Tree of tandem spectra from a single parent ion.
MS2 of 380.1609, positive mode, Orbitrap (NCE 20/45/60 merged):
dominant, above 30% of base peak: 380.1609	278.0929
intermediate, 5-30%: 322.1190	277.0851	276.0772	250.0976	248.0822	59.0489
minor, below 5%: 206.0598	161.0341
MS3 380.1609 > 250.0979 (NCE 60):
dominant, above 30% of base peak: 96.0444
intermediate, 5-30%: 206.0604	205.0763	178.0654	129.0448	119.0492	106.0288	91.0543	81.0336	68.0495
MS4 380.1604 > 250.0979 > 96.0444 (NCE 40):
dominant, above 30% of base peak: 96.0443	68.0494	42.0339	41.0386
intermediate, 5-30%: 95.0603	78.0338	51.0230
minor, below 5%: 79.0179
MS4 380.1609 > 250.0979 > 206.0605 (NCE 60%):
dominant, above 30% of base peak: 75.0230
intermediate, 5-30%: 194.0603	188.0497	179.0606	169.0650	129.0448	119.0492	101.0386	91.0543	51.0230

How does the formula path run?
C21H22N3O4+ -(C6H10O3)-> C15H12N3O+ -(CH4N2)-> C14H8NO+
- Adduct: [M+H]+
- Neutral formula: C21H21N3O4
- Propose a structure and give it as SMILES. C#Cc1cccc(Nc2ncnc3cc(OCCOC)c(OCCO)cc23)c1
